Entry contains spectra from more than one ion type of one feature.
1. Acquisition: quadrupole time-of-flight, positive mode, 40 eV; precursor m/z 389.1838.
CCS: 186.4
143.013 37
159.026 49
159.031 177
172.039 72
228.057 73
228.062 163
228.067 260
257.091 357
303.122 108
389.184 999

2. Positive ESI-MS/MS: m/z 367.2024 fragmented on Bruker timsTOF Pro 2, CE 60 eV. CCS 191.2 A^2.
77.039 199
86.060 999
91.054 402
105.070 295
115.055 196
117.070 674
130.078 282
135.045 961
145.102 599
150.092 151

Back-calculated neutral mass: 366.1946 from 389.1838 as [M+Na]+; 366.1951 from 367.2024 as [M+H]+.
Question: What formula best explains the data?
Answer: C22H26N2O3
Question: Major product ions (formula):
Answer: from the [M+H]+ precursor, 145.102 C11H13+; 135.045 C8H7O2+; 117.070 C9H9+; 91.054 C7H7+; 86.060 C4H8NO+
Question: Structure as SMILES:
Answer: CN(C)C(=O)COc1ccccc1C(=O)NCC1CCCc2ccccc21
Question: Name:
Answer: 2-[(dimethylcarbamoyl)methoxy]-N-[(1,2,3,4-tetrahydronaphthalen-1-yl)methyl]benzamide
